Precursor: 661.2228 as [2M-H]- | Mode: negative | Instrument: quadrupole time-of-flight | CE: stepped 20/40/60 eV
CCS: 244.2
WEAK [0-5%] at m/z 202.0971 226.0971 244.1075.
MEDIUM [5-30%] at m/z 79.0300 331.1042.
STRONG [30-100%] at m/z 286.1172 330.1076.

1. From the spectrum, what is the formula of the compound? C14H16F3N3O3
2. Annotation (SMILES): O=C(O)c1cnc(C(=O)NC(C2CCCCC2)C(F)(F)F)cn1
